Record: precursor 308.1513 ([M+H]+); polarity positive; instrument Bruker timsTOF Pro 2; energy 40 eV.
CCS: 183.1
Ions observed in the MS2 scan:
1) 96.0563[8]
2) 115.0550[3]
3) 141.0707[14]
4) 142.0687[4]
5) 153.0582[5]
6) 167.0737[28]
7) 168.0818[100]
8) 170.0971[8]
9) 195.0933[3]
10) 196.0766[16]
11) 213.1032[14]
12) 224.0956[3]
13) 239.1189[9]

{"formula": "C17H17N5O", "smiles": "Cc1ccc(-c2cncc(C(=O)NC(C)c3nc[nH]n3)c2)cc1"}
